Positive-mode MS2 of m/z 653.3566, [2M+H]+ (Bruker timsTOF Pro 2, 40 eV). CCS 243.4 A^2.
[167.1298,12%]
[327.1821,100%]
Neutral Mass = 326.1743
Formula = C18H22N4O2
Groups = amide; benzene ring
Smiles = Cn1c(CNC(=O)Cc2ccc3c(c2)CCO3)nnc1C1CCC1
